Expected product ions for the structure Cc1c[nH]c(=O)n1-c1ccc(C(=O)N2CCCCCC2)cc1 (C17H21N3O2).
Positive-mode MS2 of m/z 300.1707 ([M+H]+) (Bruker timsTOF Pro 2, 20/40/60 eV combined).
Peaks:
Minor [≤ 5 %]	158.047 [C9H6N2O+] / 146.060 [C9H8NO+] / 132.045 [C8H6NO+] / 131.072 [C9H9N+] / 126.091 [C7H12NO+] / 117.058 [C8H7N+] / 104.051 [C7H6N+] / 103.054 / 98.097 [C6H12N+] / 77.039 [C6H5+]
Intermediate [5–30 %]	173.071 [C10H9N2O+] / 145.077 [C9H9N2+] / 130.065 [C9H8N+] / 118.065 [C8H8N+]
Dominant [> 30 %]	300.171 [C17H22N3O2+] / 201.066 [C11H9N2O2+]
